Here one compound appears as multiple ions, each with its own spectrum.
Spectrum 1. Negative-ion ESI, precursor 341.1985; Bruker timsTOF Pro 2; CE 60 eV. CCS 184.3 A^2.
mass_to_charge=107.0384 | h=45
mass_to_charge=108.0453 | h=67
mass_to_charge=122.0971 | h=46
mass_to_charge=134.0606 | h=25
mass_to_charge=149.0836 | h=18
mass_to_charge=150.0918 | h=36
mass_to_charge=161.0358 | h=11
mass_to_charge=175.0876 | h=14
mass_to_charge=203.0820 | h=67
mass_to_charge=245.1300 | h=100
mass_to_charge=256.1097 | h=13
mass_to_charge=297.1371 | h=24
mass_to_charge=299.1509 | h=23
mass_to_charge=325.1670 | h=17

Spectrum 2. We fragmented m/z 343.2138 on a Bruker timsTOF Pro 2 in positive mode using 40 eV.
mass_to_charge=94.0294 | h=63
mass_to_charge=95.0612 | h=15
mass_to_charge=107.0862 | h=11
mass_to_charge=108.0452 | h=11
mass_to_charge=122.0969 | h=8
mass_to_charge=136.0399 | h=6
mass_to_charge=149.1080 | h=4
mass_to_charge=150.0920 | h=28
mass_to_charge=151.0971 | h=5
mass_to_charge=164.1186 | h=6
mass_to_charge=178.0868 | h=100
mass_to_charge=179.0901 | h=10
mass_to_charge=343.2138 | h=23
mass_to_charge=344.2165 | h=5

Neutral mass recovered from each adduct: 342.2058 from 341.1985 as [M-H]-; 342.2065 from 343.2138 as [M+H]+.
Q: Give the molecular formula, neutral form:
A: C19H26N4O2
Q: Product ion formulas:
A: from the [M+H]+ precursor, 178.0868 C10H12NO2+, 150.0920 C9H12NO+, 108.0452 C6H6NO+, 95.0612 C5H7N2+, 94.0294 C5H4NO+
Q: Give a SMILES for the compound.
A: CC(C)Cc1cc(C(=O)N2CCC(Cc3cnn(C)c3)C2)cc(O)n1
